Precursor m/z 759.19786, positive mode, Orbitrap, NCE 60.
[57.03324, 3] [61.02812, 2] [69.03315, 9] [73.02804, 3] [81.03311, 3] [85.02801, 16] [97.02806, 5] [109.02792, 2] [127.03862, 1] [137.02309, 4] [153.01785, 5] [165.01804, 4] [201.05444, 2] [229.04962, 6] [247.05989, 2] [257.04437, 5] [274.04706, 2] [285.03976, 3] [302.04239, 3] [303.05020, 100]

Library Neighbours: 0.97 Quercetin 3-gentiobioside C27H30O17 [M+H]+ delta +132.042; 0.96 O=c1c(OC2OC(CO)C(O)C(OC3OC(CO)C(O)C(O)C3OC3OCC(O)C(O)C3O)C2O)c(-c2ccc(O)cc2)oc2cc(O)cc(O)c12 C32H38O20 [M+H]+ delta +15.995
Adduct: [M+H]+
Neutral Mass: 758.1906
Formula: C32H38O21
Fragments: 303.05020 C15H11O7+, 257.04437 C14H9O5+, 165.01804 C8H5O4+, 153.01785 C7H5O4+, 137.02309 C7H5O3+, 97.02806 C5H5O2+, 85.02801 C4H5O2+, 69.03315 C4H5O+
Class: Flavonoids / Flavonoid glycosides
Groups: phenol; alcohol; glycoside; benzene ring
Smiles: O=c1c(OC2OC(CO)C(O)C(OC3OC(CO)C(O)C(O)C3OC3OCC(O)C(O)C3O)C2O)c(-c2ccc(O)c(O)c2)oc2cc(O)cc(O)c12
